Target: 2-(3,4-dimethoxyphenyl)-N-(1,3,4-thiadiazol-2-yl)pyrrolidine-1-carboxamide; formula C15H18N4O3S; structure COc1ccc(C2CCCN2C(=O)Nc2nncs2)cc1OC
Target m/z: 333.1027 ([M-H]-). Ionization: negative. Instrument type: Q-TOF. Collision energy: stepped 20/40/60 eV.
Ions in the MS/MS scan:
strong (>30%): 274.120 333.103 [C15H17N4O3S-]
medium (5-30%): 149.011 164.035 176.071 [C10H10NO2-] 232.086 259.097
weak (<5%): 175.064
